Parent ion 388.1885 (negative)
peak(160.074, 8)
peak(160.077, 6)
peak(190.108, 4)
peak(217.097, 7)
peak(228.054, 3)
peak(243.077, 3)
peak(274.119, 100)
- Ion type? [M+HCOO]-
- Monoisotopic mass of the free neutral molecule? 343.1896
- Which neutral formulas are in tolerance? C19H25N3O3 (+2.1 ppm), C11H29N5O5S (+4.0 ppm), C10H30N7O2PS (-4.8 ppm), C19H28ClF2N (+7.2 ppm), C24H25NO (-9.7 ppm); 40 CHNOPSFCl formulas within 10 ppm
- Molecular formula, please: C19H25N3O3
- Groups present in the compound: amide; lactam; benzene ring
- SMILES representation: C=C(C)CCN(CC(=O)NC)C(=O)c1ccc2c(c1)CCC(=O)N2C
- Which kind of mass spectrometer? Bruker timsTOF Pro 2
- CE: stepped 20/40/60 eV
- CCS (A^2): 197.1
